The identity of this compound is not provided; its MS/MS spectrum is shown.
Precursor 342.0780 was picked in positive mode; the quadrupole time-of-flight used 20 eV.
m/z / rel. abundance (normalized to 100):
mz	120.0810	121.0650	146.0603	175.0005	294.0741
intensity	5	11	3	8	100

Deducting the [M+H]+ adduct from the precursor gives 342.0780 - 1.0073 = 341.0707 Da.
Of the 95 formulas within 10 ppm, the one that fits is C16H14F3NO2S (+2.9 ppm, RDBE 9).
Diagnostic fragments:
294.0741 C15H11F3NO2+, loss of methanethiol (CH4S)
175.0005 C7H2F3O2+, loss of C9H13NS
146.0603 C9H8NO+, loss of C7H7F3OS
120.0810 C8H10N+, loss of C8H5F3O2S
Q: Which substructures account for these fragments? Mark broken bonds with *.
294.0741 *CCc1ccc(NC(=O)c2cc(F)c(F)c(O)c2F)cc1
175.0005 *C(=O)c1cc(F)c(F)c(O)c1F
146.0603 *CCc1ccc(NC(*)=O)cc1
120.0810 *CCc1ccc(N*)cc1
Compound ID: 2,4,5-trifluoro-3-hydroxy-N-{4-[2-(methylsulfanyl)ethyl]phenyl}benzamide; molecular formula C16H14F3NO2S; SMILES CSCCc1ccc(NC(=O)c2cc(F)c(F)c(O)c2F)cc1
